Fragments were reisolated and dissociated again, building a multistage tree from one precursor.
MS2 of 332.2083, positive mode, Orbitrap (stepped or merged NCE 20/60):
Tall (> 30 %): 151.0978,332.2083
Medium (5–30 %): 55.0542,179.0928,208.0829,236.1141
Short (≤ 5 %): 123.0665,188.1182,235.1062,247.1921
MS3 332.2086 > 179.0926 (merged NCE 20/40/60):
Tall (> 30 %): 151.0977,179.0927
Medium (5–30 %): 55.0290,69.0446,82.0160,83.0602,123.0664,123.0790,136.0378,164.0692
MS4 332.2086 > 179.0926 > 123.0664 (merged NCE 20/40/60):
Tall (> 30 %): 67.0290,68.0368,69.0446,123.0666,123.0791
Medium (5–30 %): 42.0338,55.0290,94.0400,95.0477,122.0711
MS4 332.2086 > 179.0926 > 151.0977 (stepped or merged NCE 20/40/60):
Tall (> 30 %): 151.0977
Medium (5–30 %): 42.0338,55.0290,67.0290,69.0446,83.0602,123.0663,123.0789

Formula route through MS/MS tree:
C17H26N5O2+ -(C9H15NO)-> C8H11N4O+ -(C3H4O)-> C5H7N4+
C17H26N5O2+ -(C9H15NO)-> C8H11N4O+ -(CO)-> C7H11N4+
ADDUCT: [M+H]+
FORMULA: C17H25N5O2
SMILES: n1c2n(c3c(=O)n(C)c(=O)n(C)c13)CCCN2C1CCC(C)CC1
